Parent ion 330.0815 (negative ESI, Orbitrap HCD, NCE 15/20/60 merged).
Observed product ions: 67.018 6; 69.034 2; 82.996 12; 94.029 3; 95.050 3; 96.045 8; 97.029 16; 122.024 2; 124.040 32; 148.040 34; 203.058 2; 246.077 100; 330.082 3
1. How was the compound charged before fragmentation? [M-H]-
2. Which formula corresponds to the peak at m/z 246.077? C13H12NO4-
3. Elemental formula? C17H17NO4S
4. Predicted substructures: amide, alcohol, furan, thiophene
5. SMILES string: Cc1cc(C(=O)NCC(O)(c2ccoc2)c2cccs2)c(C)o1
